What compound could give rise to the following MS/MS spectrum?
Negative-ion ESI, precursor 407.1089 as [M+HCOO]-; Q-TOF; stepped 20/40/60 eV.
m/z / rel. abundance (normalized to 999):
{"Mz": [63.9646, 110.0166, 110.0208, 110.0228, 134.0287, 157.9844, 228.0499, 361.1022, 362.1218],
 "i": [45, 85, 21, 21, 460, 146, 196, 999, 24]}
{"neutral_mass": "362.1100", "precursor_ion": "C19H20FN2O5S-", "fragments": "361.1022 C18H18FN2O3S-; 228.0499 C10H11FNO2S-; 157.9844 C6H3FO2S-; 134.0287 C4H8NO2S-", "neutral_losses": "CH2O2 (formic acid from the adduct) to 361.1022", "formula": "C18H19FN2O3S", "rdbe": "10", "groups": "amide, sulfonamide, benzene ring, pyrrolidine, aryl fluoride", "smiles": "O=C(NCc1ccccc1)c1ccc(F)c(S(=O)(=O)N2CCCC2)c1", "name": "N-benzyl-4-fluoro-3-(pyrrolidine-1-sulfonyl)benzamide"}
